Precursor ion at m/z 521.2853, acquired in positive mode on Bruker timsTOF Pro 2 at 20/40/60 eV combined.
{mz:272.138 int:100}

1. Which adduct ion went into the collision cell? [2M+Na]+
2. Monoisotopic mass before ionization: 249.1477
3. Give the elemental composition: C13H19N3O2
4. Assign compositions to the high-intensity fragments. 272.138 C13H19N3NaO2+
